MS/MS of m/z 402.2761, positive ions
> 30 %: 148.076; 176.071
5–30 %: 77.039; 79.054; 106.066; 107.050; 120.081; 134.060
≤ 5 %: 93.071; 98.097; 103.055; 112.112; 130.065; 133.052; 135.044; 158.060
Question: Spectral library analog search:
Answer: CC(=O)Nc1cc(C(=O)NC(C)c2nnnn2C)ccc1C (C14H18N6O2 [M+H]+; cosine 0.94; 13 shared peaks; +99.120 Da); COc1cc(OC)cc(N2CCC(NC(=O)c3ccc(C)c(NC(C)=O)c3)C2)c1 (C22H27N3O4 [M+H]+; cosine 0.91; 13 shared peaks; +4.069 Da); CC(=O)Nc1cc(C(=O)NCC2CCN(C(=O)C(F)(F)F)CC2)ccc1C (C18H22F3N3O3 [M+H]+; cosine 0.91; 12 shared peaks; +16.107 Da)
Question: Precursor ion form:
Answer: [M+H]+
Question: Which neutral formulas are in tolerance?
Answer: C22H40ClNO3 (-2.1 ppm), C23H35N3O3 (+2.4 ppm), C18H36ClN7O (+4.6 ppm), C20H39N3O3S (-6.0 ppm), C18H33F2N7O (-6.6 ppm); 31 CHNOPSFCl formulas within 10 ppm
Question: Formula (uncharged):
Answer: C23H35N3O3
Question: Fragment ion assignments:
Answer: 176.071 C10H10NO2+; 148.076 C9H10NO+; 107.050 C7H7O+; 106.066 C7H8N+; 79.054 C6H7+
Question: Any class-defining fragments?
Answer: 77.039 = phenyl
Question: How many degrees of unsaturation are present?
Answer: 8
Question: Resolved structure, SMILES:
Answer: CC(=O)Nc1cc(C(=O)N2CCC(CCN3CC(C)OC(C)C3)CC2)ccc1C
Question: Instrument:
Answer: Bruker timsTOF Pro 2
Question: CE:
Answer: 60 eV
Question: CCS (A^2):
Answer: 197.2
